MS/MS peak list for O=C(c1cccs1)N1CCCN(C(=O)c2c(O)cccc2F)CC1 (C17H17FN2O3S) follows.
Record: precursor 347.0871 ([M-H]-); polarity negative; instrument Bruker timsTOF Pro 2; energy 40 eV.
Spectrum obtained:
347.086 <4.5>[C17H16FN2O3S-] 263.082 <2.2> 220.077 <6.4>[C12H11FNO2-] 209.077 <4.3> 180.046 <14.8>[C9H7FNO2-] 160.040 <3.8>[C9H6NO2-] 111.026 <87.4>[C6H4FO-] 91.018 <2.6>[C6H3O-] 82.997 <100.0>[C4H3S-]
